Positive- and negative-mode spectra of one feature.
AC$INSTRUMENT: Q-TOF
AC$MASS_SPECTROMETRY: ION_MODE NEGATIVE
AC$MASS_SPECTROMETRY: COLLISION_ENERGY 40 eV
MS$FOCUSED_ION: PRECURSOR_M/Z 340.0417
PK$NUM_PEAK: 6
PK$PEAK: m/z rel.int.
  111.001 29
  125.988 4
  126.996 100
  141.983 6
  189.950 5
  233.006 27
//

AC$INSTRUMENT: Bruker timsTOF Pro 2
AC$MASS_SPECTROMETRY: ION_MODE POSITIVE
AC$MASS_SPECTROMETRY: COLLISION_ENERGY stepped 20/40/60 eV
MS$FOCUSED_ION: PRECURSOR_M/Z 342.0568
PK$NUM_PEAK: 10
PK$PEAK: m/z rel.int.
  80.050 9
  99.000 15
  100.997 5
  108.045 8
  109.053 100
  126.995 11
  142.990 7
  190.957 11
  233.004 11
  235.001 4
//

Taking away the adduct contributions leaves 341.0490 from 340.0417 as [M-H]-; 341.0495 from 342.0568 as [M+H]+.
Question: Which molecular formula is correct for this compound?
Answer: C15H16ClNO4S
Question: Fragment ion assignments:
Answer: from the [M-H]- precursor, 189.950 C6H3ClO3S-, 126.996 C6H4ClO-, 111.001 C6H4Cl-
Question: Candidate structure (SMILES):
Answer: Clc1ccc(S(=O)(=O)Nc2ccccc2O)cc1OCCC
